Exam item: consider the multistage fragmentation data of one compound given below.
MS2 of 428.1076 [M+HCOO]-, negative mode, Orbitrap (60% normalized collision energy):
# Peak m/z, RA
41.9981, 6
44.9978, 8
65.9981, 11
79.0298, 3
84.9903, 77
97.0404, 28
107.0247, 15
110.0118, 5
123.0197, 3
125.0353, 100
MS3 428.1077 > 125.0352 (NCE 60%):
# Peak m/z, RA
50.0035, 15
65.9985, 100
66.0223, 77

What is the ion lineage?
C18H17F3N3O6- -(C13H12F3NO4)-> C5H5N2O2-
1. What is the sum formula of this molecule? C17H16F3N3O4
2. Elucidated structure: COC(=O)c1cnn(CC(=O)NC2(c3ccc(OC(F)(F)F)cc3)CC2)c1
